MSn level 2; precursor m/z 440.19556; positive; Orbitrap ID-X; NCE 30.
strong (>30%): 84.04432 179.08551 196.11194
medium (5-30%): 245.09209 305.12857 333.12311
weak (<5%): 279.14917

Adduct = [M+H]+
Formula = C27H25N3O3
Smiles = Cc1cccc(N2C(=O)NC(CCC(=O)N3Cc4ccccc4-c4ccccc4C3)C2=O)c1
